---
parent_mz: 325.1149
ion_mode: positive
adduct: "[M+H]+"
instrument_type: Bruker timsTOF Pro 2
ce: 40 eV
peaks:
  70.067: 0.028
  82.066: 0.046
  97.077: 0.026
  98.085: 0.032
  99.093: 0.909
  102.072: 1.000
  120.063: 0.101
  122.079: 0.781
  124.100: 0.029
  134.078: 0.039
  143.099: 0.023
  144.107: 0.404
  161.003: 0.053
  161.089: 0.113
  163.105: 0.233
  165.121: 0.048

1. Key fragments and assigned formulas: 163.105 C7H13F2N2+; 144.107 C7H13FN2+; 122.079 C5H10F2N+; 102.072 C5H9FN+; 99.093 C5H11N2+
2. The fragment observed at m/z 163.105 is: C7H13F2N2+
3. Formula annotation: C11H18F2N4O3S
4. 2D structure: Cc1onc(N)c1S(=O)(=O)N1CCN(CC(C)(F)F)CC1
